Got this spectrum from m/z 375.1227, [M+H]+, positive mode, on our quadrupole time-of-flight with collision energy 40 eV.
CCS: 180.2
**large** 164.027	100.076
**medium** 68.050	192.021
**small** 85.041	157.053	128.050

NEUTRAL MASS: 374.1146
CANDIDATE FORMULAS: C18H19ClN4O3 (+2.3 ppm), C10H20ClF5N4O3 (+2.7 ppm), C18H22Cl2F2N2 (+7.0 ppm), C24H16F2O2 (+9.6 ppm); 134 CHNOPSFCl formulas within 10 ppm
FORMULA: C18H19ClN4O3
FRAGMENTS: 164.027 C9H7ClN+, 100.076 C5H10NO+, 68.050 C4H6N+
SMILES: COC1CC(c2nnc(C)o2)N(C(=O)Cc2c[nH]c3ccc(Cl)cc23)C1
NAME: 2-(5-chloro-1H-indol-3-yl)-1-[(2R,4S)-4-methoxy-2-(5-methyl-1,3,4-oxadiazol-2-yl)pyrrolidin-1-yl]ethan-1-one
